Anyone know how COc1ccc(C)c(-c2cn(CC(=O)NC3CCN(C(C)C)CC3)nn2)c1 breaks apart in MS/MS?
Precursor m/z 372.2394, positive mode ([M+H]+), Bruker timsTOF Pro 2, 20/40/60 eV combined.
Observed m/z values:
- intense, >30%: 82.065	169.134	372.240
- moderate, 5-30%: 110.097	126.128	184.158	344.234
